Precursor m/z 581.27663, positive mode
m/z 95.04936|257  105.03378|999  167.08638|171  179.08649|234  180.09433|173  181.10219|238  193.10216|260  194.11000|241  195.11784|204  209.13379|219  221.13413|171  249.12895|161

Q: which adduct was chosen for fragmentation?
[M+H]+
Which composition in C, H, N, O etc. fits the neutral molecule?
C33H40O9
Determine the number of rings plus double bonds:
14
Which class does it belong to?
Lipids and lipid-like molecules / Prenol lipids
Pathway, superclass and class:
Terpenoids; Diterpenoids
Q: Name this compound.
Euphorbia factor L7b
Give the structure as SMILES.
CC(=O)OCC1=CCC2C(C=C(C)C(=O)C3(OC(C)=O)CC(C)C(OC(=O)c4ccccc4)C3C1OC(C)=O)C2(C)C
MS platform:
Orbitrap ID-X
Which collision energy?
60% (normalized)
